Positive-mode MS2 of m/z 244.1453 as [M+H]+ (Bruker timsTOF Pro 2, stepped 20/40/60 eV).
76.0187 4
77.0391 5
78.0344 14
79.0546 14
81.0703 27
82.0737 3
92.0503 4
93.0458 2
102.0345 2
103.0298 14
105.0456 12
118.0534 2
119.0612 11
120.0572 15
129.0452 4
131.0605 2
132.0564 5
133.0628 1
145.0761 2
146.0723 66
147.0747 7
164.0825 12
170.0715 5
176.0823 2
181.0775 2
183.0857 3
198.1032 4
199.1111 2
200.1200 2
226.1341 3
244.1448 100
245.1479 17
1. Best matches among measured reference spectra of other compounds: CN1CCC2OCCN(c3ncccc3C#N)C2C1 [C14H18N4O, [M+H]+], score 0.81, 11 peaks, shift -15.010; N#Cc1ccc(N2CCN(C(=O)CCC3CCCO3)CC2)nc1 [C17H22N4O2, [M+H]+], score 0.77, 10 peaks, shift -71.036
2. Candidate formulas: C11H18FN3O2 (-1.2 ppm), C12H22NO2P (-3.3 ppm), C14H17N3O (+3.5 ppm), C8H19F2N3O3 (-5.9 ppm); 8 CHNOPSFCl formulas within 10 ppm
3. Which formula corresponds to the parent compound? C14H17N3O
4. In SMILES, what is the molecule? N#Cc1cccnc1N1CCOC2(CCCC2)C1
